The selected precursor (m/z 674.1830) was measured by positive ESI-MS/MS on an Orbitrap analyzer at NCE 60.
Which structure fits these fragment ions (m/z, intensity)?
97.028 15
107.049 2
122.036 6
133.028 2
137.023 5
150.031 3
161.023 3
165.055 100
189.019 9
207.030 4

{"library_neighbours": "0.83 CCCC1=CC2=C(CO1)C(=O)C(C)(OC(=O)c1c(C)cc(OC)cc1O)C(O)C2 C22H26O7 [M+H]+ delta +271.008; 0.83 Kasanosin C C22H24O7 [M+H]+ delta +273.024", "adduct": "[M+NH4]+", "formula": "C30H28N2O15", "fragments": "207.030 C10H7O5+; 189.019 C10H5O4+; 165.055 C9H9O3+; 161.023 C9H5O3+; 150.031 C8H6O3+; 137.023 C7H5O3+; 122.036 C7H6O2+", "smiles": "C=C(Oc1cc(C(=O)OCC2OC(n3ccc(=O)[nH]c3=O)C(OC(C)=O)C2OC(=O)c2c(C)cc(O)cc2OC)ccc1O)C(=O)O"}
